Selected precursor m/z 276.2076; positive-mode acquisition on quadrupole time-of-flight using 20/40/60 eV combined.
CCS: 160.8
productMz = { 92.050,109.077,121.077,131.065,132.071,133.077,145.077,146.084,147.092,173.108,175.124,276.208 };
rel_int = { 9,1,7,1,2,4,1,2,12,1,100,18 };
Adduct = [M+H]+
Candidate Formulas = C16H25N3O (+2.0 ppm), C13H26FN3O2 (-2.1 ppm), C15H30ClNO (-4.6 ppm); 5 CHNOPSFCl formulas within 10 ppm
Formula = C16H25N3O
Precursor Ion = C16H26N3O+
Fragments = 175.124 C11H15N2+; 147.092 C9H11N2+; 133.077 C8H9N2+; 121.077 C7H9N2+; 92.050 C6H6N+
Smiles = Cc1cccc(N2CCCC2CN2CCCC2CO)n1
